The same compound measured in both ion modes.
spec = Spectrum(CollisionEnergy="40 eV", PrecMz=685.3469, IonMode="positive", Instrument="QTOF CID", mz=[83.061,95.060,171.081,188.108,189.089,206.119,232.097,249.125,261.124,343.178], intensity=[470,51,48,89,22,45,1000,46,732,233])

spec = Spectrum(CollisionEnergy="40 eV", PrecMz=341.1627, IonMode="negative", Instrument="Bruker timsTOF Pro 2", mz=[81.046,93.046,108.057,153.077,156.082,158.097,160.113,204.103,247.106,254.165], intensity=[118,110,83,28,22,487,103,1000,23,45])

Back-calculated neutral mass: 342.1698 from 685.3469 as [2M+H]+, 342.1700 from 341.1627 as [M-H]-.
Q: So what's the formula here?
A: C18H22N4O3
Q: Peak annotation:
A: from the [M-H]- precursor, 204.103 C12H14NO2-, 160.113 C11H14N-, 158.097 C11H12N-, 93.046 C5H5N2-, 81.046 C4H5N2-
Q: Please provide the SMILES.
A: Cc1n[nH]cc1CNC(=O)N1CCC(c2ccccc2C(=O)O)CC1
